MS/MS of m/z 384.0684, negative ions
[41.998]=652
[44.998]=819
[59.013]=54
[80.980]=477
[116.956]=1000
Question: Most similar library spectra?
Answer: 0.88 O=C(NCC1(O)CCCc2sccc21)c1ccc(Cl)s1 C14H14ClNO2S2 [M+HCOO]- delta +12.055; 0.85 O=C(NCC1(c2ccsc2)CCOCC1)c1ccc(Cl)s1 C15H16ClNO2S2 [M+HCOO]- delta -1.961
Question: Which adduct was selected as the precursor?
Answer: [M+HCOO]-
Question: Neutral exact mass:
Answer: 339.0696
Question: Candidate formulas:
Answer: C16H18ClNO3S (+1.8 ppm), C9H17F3NO7P (+2.1 ppm), C14H20ClF2NS2 (+2.4 ppm), C8H13F4N3O7 (+3.6 ppm), C13H17Cl2F2N3O (-4.4 ppm); 46 CHNOPSFCl formulas within 5 ppm
Question: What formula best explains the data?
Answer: C16H18ClNO3S
Question: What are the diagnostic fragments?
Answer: 41.998 = cyanate
Question: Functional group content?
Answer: amide; alcohol; benzene ring; thiophene; aryl chloride
Question: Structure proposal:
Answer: Cc1ccc(C(CNC(=O)c2ccc(Cl)s2)OCCO)cc1
Question: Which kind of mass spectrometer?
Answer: Orbitrap ID-X
Question: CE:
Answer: 60% (normalized)
